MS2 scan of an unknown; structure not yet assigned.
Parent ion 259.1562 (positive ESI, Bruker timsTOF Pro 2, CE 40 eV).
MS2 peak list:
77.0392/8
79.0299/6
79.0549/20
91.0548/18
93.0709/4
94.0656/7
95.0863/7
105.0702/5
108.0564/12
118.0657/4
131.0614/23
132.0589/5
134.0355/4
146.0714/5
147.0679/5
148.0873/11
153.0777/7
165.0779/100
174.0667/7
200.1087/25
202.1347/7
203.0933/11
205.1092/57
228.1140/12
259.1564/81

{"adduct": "[M+H]+", "formula": "C14H18N4O", "smiles": "CNC(=O)c1ccc(N2CC3CC=CCC3C2)nn1"}
